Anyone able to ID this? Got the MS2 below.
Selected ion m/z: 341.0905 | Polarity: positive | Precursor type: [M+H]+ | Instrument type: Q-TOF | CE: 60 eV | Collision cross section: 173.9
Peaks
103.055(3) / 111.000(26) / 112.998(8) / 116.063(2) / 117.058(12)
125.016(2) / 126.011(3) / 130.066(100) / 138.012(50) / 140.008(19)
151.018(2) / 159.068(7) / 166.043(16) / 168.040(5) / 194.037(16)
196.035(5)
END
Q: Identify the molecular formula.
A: C15H17ClN2O5
Q: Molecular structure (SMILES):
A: COC(C)(C(=O)O)C(=O)NC1CC(=O)N(c2ccccc2Cl)C1
